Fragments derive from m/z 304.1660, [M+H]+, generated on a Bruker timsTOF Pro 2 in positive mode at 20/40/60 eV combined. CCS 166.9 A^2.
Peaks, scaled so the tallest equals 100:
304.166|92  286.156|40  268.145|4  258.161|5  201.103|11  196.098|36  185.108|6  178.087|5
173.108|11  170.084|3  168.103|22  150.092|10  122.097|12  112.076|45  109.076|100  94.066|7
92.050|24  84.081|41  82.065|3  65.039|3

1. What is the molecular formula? C16H21N3O3
2. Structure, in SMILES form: Cc1ccnc(NC(=O)C2CCN(C(=O)C3(O)CC3)CC2)c1
